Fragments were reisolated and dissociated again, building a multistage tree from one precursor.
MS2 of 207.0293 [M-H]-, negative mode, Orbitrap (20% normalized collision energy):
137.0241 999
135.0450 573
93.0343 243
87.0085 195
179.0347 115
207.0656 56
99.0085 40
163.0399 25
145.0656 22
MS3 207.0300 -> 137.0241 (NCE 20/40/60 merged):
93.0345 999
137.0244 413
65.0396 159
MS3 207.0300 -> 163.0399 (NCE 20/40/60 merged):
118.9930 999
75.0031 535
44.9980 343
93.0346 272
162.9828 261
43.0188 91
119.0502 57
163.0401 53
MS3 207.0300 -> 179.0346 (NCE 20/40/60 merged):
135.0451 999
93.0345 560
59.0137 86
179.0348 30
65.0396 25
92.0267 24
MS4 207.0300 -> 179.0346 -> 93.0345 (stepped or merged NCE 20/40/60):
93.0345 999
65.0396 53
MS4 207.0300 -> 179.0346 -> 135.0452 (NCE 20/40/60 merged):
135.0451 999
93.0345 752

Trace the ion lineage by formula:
C10H7O5- -(C3H2O2)-> C7H5O3-
C10H7O5- -(CO2)-> C9H7O3-
C10H7O5- -(CO)-> C9H7O4- -(C3H2O3)-> C6H5O-
C10H7O5- -(CO)-> C9H7O4- -(CO2)-> C8H7O2-
FORMULA: C10H8O5
CLASS: Benzene and substituted derivatives / Phenoxyacetic acid derivatives
NP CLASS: Shikimates and Phenylpropanoids / Phenolic acids (C6-C1) / Simple phenolic acids
SMILES: C=C(Oc1cccc(C(=O)O)c1)C(=O)O
NAME: 3-[(1-Carboxyvinyl)oxy]benzoic acid
MAIN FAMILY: Streptomycetaceae
